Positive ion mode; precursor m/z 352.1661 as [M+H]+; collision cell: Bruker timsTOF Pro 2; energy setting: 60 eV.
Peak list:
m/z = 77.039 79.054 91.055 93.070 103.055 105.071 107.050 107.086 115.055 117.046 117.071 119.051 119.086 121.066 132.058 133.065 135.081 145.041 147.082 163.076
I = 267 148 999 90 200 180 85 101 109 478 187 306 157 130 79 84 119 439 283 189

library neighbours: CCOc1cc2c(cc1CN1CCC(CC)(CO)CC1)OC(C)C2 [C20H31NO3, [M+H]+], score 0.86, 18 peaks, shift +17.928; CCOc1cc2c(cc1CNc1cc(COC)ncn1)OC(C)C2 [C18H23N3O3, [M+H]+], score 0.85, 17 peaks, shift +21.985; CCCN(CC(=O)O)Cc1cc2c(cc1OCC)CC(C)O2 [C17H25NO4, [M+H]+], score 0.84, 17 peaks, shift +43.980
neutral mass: 351.1583
formula: C20H21N3O3
diagnostic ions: 91.055 = benzyl/tropylium, 77.039 = phenyl
smiles: c12cc(OCC)c(CNC(=O)c3ccc4[nH]cnc4c3)cc1OC(C)C2
name: N-[(5-ethoxy-2-methyl-2,3-dihydro-1-benzofuran-6-yl)methyl]-1H-1,3-benzodiazole-5-carboxamide
